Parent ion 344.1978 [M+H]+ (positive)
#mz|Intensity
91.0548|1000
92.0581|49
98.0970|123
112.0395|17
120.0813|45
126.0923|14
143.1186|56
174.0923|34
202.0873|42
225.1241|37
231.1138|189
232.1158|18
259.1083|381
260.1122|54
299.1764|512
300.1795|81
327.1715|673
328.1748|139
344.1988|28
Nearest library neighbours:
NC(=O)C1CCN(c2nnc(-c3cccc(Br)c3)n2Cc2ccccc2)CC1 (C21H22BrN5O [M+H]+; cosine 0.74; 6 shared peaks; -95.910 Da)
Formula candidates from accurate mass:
C13H31Cl2N5O (-0.1 ppm), C19H25N3O3 (+2.7 ppm), C10H30N7O2PS (-4.1 ppm), C14H25F4N3O2 (+6.5 ppm); 40 CHNOPSFCl formulas within 10 ppm
Deduce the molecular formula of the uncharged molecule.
C19H25N3O3
Parent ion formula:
C19H26N3O3+
Structure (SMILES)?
C(c1ccccc1)N1CC(C(=O)N(CC(N)=O)C2CCCC2)CC1=O
MS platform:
Bruker timsTOF Pro 2
Which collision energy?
20/40/60 eV combined
Collision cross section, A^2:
181.8
